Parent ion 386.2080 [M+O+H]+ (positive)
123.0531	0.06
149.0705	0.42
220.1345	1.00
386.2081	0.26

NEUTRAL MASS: 369.2052
CANDIDATE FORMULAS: C15H33Cl2N5O (-1.1 ppm), C21H27N3O3 (+1.5 ppm), C18H34ClF2NS (-2.8 ppm), C17H31F3NO2P (+3.7 ppm); 45 CHNOPSFCl formulas within 10 ppm
FORMULA: C21H27N3O3
FRAGMENTS: 220.1345 C13H18NO2+; 149.0705 C8H9N2O+
GROUPS: amide; benzene ring; pyrazole
SMILES: CCOc1cc2c(cc1OCC)CN(C(=O)c1cn(C)nc1C1CC1)CC2
INSTRUMENT: Bruker timsTOF Pro 2
COLLISION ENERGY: 20 eV
CCS: 200.7
